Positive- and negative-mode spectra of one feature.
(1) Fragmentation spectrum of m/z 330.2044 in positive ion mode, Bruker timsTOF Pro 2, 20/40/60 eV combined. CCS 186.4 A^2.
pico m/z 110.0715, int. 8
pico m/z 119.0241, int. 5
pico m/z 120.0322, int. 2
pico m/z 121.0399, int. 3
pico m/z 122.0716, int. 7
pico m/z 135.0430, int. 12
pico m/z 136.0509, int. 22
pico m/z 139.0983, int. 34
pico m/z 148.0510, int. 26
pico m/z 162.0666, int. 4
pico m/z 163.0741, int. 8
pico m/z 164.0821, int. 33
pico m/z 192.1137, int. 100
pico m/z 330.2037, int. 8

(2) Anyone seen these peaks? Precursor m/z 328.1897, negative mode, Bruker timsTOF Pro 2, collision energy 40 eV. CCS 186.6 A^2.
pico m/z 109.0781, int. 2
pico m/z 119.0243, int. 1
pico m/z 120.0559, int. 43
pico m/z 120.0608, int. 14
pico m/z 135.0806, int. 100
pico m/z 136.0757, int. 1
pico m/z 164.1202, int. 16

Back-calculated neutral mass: 329.1971 from 330.2044 as [M+H]+; 329.1970 from 328.1897 as [M-H]-.
FORMULA	C16H23N7O
FRAGMENTS	from the [M-H]- precursor, 164.1202 C9H14N3-; 120.0559 C6H6N3-
SMILES	CCN(CC)c1ccc(NC(=O)NCc2nncn2C2CC2)cn1
